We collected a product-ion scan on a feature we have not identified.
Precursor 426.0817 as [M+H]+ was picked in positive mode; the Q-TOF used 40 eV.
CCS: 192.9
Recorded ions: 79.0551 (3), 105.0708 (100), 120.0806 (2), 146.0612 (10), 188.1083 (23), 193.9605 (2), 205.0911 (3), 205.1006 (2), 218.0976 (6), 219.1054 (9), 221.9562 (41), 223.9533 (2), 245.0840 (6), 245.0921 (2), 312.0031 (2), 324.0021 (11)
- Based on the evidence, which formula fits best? C21H20BrN3O2
- Assigned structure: O=C(NCc1cccc(CN2CCCC2=O)c1)c1cc2cc(Br)ccc2[nH]1
